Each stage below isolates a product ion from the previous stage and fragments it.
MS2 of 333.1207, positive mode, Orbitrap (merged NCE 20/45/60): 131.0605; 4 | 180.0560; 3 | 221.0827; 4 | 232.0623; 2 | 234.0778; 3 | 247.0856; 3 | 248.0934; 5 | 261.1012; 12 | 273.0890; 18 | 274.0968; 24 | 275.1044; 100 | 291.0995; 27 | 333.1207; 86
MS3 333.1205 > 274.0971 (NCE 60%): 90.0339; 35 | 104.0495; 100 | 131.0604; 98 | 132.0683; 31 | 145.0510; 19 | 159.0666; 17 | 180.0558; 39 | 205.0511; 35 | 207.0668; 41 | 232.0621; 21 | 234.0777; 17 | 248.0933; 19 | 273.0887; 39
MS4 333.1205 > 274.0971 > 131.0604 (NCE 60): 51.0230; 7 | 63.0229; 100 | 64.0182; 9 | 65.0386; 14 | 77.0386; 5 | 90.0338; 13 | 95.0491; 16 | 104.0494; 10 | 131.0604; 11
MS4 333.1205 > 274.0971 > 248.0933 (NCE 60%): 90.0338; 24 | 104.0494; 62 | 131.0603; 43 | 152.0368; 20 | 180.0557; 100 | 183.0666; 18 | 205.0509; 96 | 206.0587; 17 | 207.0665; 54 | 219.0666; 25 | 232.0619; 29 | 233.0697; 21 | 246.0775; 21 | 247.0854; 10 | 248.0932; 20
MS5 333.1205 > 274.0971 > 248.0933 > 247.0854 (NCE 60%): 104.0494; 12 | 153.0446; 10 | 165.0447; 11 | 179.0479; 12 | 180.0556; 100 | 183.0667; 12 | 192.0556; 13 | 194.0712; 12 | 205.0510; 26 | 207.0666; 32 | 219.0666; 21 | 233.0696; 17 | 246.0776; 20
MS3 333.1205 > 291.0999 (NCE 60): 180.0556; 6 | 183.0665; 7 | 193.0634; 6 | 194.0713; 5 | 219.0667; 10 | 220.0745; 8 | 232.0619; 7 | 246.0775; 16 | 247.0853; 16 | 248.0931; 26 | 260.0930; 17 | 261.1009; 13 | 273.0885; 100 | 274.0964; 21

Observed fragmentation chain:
C16H13N8O+ -(CH2N2)-> C15H11N6O+
{"adduct": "[M+H]+", "formula": "C16H12N8O", "smiles": "c1c(-n2c(-c3nonc3N)nc3cnccc32)ccc2nc(C)[nH]c12"}
